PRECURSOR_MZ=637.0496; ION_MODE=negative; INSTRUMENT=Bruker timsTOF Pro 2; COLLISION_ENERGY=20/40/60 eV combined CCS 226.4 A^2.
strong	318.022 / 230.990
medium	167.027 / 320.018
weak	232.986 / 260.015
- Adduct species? [2M-H]-
- Determine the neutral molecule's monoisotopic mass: 319.0281
- What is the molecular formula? C12H14ClNO5S
- Precursor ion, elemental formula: C24H27Cl2N2O10S2-
- Can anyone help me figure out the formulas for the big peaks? 318.022 C12H13ClNO5S-; 167.027 C9H8ClO-
- Ring/double-bond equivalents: 6
- Which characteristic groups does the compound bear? carboxylic acid; sulfonamide; benzene ring; aryl chloride
- Give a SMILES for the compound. CC1Cc2cc(S(=O)(=O)N(C)CC(=O)O)cc(Cl)c2O1
